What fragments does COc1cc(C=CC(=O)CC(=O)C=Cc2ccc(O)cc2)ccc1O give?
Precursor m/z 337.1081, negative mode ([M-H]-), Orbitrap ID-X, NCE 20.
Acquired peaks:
above 30% of base peak: 217.0503 [C12H9O4-]; 173.0607 [C11H9O2-]; 149.0608 [C9H9O2-]; 119.0502 [C8H7O-]
5-30%: 337.1068 [C20H17O5-]; 187.0399 [C11H7O3-]; 143.0502 [C10H7O-]
